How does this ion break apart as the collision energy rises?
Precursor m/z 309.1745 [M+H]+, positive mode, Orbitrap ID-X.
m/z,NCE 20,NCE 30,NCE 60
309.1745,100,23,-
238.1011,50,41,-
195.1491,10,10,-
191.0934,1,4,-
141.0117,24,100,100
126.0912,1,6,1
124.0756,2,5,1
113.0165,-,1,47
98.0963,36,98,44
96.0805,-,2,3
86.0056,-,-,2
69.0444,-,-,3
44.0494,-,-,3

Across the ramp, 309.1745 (C15H25N4OS+) is the base peak at the low end and 141.0117 (C5H5N2OS+) at the high end.
{"fragments": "238.1011 C11H16N3OS+; 195.1491 C11H19N2O+; 141.0117 C5H5N2OS+; 113.0165 C4H5N2S+; 98.0963 C6H12N+", "formula": "C15H24N4OS", "smiles": "CNc1ncc(C(=O)N2CCCC(N3CCCC3)CC2)s1"}
